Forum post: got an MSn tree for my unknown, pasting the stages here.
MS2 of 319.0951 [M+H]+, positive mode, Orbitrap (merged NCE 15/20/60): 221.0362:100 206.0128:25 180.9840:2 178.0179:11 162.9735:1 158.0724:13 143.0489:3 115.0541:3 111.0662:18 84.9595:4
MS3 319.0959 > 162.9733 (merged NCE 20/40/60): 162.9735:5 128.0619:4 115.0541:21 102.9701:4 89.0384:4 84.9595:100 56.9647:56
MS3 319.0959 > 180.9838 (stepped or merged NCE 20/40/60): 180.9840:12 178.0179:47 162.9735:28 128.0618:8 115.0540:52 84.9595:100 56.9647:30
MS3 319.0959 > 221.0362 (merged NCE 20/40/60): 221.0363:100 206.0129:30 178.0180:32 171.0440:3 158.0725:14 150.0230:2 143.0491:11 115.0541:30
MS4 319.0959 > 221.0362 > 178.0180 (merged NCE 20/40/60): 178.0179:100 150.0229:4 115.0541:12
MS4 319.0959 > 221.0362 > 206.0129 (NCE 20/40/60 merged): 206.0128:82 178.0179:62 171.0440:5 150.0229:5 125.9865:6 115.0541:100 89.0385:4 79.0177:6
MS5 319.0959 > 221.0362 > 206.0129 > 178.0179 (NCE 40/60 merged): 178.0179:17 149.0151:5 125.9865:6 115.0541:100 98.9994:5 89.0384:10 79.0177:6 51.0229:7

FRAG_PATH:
C15H16ClN4O2+ -(C3H6N4)-> C12H10ClO2+ -(C2H3O)-> C10H7ClO+
C15H16ClN4O2+ -(C3H6N4)-> C12H10ClO2+ -(CH3)-> C11H7ClO2+ -(CO)-> C10H7ClO+
- Molecular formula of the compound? C15H15ClN4O2
- Write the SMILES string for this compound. COc1ccc(-c2ccc(CNc3n[nH]c(C)n3)o2)cc1Cl
